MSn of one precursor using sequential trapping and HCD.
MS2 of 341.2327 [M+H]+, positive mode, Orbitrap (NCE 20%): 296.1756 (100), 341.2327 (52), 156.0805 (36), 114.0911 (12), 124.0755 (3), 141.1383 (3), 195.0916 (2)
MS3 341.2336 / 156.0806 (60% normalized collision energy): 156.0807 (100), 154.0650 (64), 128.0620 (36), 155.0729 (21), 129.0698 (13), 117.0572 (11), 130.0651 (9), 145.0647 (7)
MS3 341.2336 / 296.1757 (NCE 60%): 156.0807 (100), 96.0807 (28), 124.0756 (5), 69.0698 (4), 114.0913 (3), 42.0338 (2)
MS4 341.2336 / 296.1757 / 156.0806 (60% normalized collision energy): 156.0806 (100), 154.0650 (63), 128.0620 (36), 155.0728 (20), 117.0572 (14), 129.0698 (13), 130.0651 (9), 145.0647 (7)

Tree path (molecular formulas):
C20H29N4O+, minus C9H19N3O gives C11H10N+
C20H29N4O+, minus C2H7N gives C18H22N3O+, minus C7H12N2O gives C11H10N+
Q: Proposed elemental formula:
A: C20H28N4O
Q: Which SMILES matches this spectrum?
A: C(CNC(=O)CN1CCCC(N(C)C)C1)c1cccc2cccnc12
